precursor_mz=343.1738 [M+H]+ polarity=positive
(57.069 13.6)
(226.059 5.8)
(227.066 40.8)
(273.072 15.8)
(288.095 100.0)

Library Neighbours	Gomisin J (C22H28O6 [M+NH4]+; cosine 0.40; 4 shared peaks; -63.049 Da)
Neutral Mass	342.1667
Formula	C16H21F3N4O
Smiles	O=C(NCC(C)C)c1cc2nc(C(C)(C)C)cc(C(F)(F)F)n2n1
Instrument	Orbitrap ID-X
Collision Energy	60% (normalized)
